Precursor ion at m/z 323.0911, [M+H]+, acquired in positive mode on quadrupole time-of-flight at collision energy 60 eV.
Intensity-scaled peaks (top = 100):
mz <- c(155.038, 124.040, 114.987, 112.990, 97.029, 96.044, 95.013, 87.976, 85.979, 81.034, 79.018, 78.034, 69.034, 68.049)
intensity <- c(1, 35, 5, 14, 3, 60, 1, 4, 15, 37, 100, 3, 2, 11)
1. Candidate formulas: C19H14O5 (-0.9 ppm), C14H15ClN4O3 (+1.7 ppm), C14H23ClO2S2 (+3.2 ppm), C11H22Cl2F2N2S (-3.3 ppm), C9H21ClFN2O5P (-7.0 ppm); 83 CHNOPSFCl formulas within 10 ppm
2. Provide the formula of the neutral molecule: C14H15ClN4O3
3. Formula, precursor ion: C14H16ClN4O3+
4. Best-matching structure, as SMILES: CC(C)c1ncc(Cl)c(C(=O)NCc2ccc(C(N)=O)o2)n1
